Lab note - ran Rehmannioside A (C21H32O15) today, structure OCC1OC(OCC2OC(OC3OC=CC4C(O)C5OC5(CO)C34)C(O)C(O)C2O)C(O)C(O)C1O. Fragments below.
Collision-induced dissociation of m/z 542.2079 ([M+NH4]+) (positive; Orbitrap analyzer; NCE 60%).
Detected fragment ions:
- s (30-100%): 81.0694,91.0538,109.0643,119.0486,137.0593,147.0435
- m (5-30%): 67.0539,69.0331,79.0539,81.0330,85.0279,95.0488,97.0280,127.0388,135.0437,165.0542
